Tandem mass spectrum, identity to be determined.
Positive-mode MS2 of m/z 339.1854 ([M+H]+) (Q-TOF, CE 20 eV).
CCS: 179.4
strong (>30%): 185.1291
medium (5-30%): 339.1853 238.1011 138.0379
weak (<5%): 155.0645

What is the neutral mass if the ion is [M+H]+? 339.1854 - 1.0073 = 338.1781 Da.
Mass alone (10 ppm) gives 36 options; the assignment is C16H26N4O2S, error +1.4 ppm, RDBE 6.
Candidate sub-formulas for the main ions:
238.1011 C11H16N3OS+, loss of C5H11NO
185.1291 C9H17N2O2+, loss of C7H10N2S
138.0379 C7H8NS+, loss of C9H19N3O2
Fragment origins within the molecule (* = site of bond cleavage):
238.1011 *C(C)CNC(=O)NC(c1nccs1)C1CC1
185.1291 *C(=O)NCC(C)N1CCOCC1C
138.0379 *C(c1nccs1)C1CC1
Result: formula C16H26N4O2S, SMILES CC(CNC(=O)NC(c1nccs1)C1CC1)N1CCOCC1C
